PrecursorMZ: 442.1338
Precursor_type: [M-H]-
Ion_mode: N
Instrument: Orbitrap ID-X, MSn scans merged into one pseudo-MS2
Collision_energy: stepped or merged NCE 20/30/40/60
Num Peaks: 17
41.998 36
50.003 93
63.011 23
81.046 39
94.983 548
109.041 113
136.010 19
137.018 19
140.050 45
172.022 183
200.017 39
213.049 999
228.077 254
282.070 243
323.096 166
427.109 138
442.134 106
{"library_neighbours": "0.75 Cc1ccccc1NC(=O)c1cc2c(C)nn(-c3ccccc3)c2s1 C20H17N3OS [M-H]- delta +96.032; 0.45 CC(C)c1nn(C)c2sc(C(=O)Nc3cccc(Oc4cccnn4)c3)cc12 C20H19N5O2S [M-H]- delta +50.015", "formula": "C24H21N5O2S", "fragments": "427.109 C23H17N5O2S-, 228.077 C12H10N3O2-, 213.049 C12H9N2S-", "neutral_losses": "CH3 (a methyl radical) to 427.109", "rdbe": "17", "smiles": "Cc1nn(-c2ccccc2)c2sc(C(=O)Nc3c(C)n(C)n(-c4ccccc4)c3=O)cc12"}
